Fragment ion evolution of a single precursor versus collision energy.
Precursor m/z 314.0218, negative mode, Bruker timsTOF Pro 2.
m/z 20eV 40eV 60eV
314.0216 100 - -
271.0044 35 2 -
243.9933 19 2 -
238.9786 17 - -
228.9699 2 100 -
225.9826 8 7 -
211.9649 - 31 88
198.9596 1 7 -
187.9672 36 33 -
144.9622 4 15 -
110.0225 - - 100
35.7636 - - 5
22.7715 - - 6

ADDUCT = [M-H]-
FORMULA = C11H11Cl2N5O2
SMILES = c1(Cl)cc(Cl)cc(C(=O)NC(COC)c2nnn[nH]2)c1
